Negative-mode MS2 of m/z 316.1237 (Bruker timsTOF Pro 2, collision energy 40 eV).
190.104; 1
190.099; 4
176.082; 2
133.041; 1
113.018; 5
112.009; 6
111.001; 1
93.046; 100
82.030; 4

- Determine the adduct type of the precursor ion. [M-H]-
- Formula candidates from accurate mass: C15H19N5OS (-0.2 ppm), C12H17F2N5O3 (+3.2 ppm), C10H17ClFN9 (+9.6 ppm); 40 CHNOPSFCl formulas within 10 ppm
- Give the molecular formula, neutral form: C15H19N5OS
- Anyone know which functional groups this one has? amide; tertiary amine; pyridine; piperazine; thiazole
- Structural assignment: Cc1csc(N2CCN(CC(=O)Nc3ccncc3)CC2)n1
- Common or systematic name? 2-[4-(4-methyl-1,3-thiazol-2-yl)piperazin-1-yl]-N-(pyridin-4-yl)acetamide
